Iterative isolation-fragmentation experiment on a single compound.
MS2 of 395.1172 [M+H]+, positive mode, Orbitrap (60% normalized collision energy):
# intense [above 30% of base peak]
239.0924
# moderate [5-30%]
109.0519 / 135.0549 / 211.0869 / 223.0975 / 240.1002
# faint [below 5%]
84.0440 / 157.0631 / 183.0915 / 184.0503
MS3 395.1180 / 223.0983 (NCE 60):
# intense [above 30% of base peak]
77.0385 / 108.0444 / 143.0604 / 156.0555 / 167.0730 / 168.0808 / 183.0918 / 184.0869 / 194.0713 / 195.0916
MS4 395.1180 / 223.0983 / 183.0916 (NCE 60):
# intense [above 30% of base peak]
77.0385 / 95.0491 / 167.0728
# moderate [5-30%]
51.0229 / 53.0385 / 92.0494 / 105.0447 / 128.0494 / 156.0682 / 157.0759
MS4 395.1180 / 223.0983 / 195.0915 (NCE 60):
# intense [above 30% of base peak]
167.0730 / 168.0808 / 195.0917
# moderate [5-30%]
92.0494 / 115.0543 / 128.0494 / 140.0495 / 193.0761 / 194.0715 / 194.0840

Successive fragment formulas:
C20H19N4O3S+, minus C7H8O3S gives C13H11N4+, minus CN2 gives C12H11N2+
C20H19N4O3S+, minus C7H8O3S gives C13H11N4+, minus N2 gives C13H11N2+
{"formula": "C20H18N4O3S", "smiles": "Cc1ccc(S(=O)(=O)c2c(Nc3ccccc3)[nH]n3c(=O)cc(C)nc23)cc1"}
